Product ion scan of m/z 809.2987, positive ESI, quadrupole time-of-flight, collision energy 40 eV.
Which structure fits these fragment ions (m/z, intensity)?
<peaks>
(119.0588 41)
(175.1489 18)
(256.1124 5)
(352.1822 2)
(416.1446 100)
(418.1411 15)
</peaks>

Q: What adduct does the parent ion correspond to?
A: [2M+Na]+
Q: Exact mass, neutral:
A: 393.1545
Q: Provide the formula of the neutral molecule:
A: C19H27N3O2S2
Q: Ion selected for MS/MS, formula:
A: C38H54N6NaO4S4+
Q: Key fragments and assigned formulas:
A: 175.1489 C13H19+
Q: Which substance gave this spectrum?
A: 2-[(4-tert-butyl-2,6-dimethylphenyl)methanesulfonyl]-5-(pyrrolidin-1-yl)-1,3,4-thiadiazole
Q: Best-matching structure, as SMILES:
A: Cc1cc(C(C)(C)C)cc(C)c1CS(=O)(=O)c1nnc(N2CCCC2)s1
